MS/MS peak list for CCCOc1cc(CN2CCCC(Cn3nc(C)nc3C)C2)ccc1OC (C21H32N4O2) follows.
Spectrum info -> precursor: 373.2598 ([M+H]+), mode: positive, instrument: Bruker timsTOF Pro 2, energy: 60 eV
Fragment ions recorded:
91.055 : 7 [C7H7+] / 109.065 : 2 [C7H9O+] / 122.035 : 19 / 137.060 : 100 [C8H9O2+] / 174.129 : 7 [C12H16N+] / 179.107 : 13 [C11H15O2+]
CCS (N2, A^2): 254.3
